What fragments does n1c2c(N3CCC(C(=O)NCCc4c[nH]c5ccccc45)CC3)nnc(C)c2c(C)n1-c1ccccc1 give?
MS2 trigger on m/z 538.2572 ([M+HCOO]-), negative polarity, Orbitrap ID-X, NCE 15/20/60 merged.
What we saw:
MAJOR, 30-100%: [44.9977,238.1087 [C13H12N5-],349.1770 [C19H21N6O-],492.2516]
MODERATE, 5-30%: [41.9980 [CNO-],98.0604 [C5H8NO-],110.0604 [C6H8NO-],130.0656 [C9H8N-],145.0511 [C7H5N4-],159.0918 [C10H11N2-],162.0778 [C7H8N5-],250.1085 [C14H12N5-],253.1331 [C16H17N2O-],273.1457 [C13H17N6O-]]
MINOR, 0-5%: [92.0499 [C6H6N-],121.0512,125.0712 [C6H9N2O-],268.1442 [C16H18N3O-],306.1717 [C18H20N5-],416.2191 [C23H26N7O-]]
